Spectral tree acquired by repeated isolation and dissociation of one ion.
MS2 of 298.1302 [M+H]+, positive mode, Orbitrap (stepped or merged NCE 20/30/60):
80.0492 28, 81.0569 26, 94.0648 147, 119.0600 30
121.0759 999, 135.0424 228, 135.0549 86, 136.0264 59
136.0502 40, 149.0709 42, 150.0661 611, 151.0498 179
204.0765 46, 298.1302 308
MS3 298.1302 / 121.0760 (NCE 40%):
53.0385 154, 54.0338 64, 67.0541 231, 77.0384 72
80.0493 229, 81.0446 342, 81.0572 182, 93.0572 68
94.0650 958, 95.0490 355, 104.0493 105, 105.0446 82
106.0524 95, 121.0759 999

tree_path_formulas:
C15H16N5O2+, minus C8H7N3O2 gives C7H9N2+
Predicted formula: C15H15N5O2
Give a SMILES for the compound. COc1ccc(-c2noc(C3CCc4[nH]ncc4C3)n2)cn1
